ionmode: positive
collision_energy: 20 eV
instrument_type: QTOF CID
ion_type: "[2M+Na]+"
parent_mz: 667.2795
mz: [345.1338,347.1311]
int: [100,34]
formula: C17H23ClN2O2
precursor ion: C34H46Cl2N4NaO4+
fragments: 345.1338 C17H23ClN2NaO2+
rdbe: 7
